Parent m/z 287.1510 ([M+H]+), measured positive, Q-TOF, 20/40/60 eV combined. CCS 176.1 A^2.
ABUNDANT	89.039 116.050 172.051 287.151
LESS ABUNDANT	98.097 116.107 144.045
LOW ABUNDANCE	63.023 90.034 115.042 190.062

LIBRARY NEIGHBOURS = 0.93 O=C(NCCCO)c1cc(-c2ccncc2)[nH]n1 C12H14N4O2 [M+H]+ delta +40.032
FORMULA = C15H18N4O2
PRECURSOR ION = C15H19N4O2+
GROUPS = amide, alcohol, pyridine, piperidine, pyrazole
NAME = 4-methyl-1-[5-(pyridin-4-yl)-1H-pyrazole-3-carbonyl]piperidin-4-ol
SMILES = CC1(O)CCN(C(=O)c2cc(-c3ccncc3)[nH]n2)CC1
